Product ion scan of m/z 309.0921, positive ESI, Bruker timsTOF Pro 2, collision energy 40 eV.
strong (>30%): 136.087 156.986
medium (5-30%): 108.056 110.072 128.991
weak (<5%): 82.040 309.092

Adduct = [M+H]+
Neutral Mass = 308.0840
Formula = C14H14ClFN4O
Smiles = CC(NC(=O)c1ccc(F)cc1Cl)c1nnc2n1CCC2
